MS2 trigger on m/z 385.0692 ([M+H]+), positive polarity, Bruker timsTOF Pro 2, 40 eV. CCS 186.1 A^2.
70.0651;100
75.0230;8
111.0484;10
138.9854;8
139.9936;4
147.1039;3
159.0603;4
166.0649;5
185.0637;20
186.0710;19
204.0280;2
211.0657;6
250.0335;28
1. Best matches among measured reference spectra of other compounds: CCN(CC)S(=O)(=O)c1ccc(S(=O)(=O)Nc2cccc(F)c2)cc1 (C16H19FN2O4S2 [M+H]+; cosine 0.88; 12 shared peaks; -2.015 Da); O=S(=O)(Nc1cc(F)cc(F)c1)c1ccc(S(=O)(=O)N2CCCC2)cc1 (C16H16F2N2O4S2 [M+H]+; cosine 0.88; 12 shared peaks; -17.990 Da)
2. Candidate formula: C16H17FN2O4S2
3. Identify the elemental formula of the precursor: C16H18FN2O4S2+
4. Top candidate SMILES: O=S(=O)(Nc1cccc(F)c1)c1ccc(S(=O)(=O)N2CCCC2)cc1
